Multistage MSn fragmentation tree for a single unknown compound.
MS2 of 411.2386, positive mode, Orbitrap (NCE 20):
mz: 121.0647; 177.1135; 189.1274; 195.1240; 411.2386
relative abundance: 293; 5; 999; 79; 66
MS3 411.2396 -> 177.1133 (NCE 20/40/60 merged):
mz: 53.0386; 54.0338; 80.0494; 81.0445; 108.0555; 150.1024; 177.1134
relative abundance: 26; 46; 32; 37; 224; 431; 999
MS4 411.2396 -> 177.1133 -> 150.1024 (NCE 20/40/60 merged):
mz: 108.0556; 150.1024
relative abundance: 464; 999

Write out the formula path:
C23H31N4O3+ -(C14H18O3)-> C9H13N4+ -(CHN)-> C8H12N3+
1. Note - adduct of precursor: [M+H]+
2. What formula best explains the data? C23H30N4O3
3. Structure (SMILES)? COc1ccccc1C1(C(=O)NC2CCCN(c3ccn(C)n3)C2=O)CCCCC1
